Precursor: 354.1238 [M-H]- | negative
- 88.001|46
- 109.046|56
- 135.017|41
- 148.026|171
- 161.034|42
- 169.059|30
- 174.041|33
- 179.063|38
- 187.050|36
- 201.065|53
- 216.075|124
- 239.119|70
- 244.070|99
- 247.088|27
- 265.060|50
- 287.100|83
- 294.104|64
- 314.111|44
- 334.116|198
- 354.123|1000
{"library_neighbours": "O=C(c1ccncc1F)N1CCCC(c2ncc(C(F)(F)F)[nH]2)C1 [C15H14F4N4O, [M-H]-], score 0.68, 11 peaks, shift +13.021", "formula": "C17H17F4N3O", "precursor_ion": "C17H16F4N3O-", "fragments": "334.116 C17H15F3N3O-, 314.111 C17H14F2N3O-, 294.104 C17H13FN3O-, 244.070 C10H9F3N3O-, 216.075 C9H9F3N3-, 161.034 C6H4F3N2-, 148.026 C5H3F3N2-, 109.046 C7H6F-", "neutral_losses": "FH (hydrogen fluoride) to 334.116", "smiles": "Cc1ccc(F)c(C(=O)N2CCCC(c3ncc(C(F)(F)F)[nH]3)C2)c1", "instrument": "Bruker timsTOF Pro 2", "collision_energy": "40 eV", "ccs": "186.5"}
